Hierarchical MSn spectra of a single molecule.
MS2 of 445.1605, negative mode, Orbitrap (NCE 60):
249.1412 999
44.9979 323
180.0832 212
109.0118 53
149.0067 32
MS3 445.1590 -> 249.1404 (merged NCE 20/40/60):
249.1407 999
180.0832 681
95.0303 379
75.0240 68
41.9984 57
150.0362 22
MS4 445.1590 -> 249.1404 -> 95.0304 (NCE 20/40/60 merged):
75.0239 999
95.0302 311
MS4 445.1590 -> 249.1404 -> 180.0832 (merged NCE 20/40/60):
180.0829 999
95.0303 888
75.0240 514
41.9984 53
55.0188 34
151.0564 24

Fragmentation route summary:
C23H26FN2O4S- -(C9H8O3S)-> C14H18FN2O- -(C8H14N2O)-> C6H4F-
C23H26FN2O4S- -(C9H8O3S)-> C14H18FN2O- -(C4H7N)-> C10H11FNO-
1. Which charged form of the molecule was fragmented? [M+HCOO]-
2. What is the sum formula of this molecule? C22H25FN2O2S
3. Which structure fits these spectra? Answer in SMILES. S(CC(=O)N1CCCC(C)(C(=O)NCc2cccc(F)c2)C1)c1ccccc1
4. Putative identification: N-[(3-FLUOROPHENYL)METHYL]-3-METHYL-1-[2-(PHENYLSULFANYL)ACETYL]PIPERIDINE-3-CARBOXAMIDE
